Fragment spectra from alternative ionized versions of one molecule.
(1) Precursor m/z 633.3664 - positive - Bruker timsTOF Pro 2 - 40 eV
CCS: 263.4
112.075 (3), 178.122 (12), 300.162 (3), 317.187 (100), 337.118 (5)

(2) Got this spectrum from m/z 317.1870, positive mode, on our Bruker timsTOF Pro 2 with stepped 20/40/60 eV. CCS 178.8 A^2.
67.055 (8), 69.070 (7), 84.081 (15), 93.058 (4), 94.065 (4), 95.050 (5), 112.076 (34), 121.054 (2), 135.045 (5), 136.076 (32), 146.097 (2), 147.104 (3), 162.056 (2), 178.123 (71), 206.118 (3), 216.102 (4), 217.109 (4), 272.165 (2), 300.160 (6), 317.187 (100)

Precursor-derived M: 316.1796 from 633.3664 as [2M+H]+; 316.1797 from 317.1870 as [M+H]+.
Formula: C18H24N2O3
Fragments: from the [2M+H]+ precursor, 317.187 C18H25N2O3+, 178.122 C11H16NO+, 112.075 C6H10NO+
Smiles: c1cc2c(cc1OC)CCCCN2C(=O)C1CCCCC(=O)N1
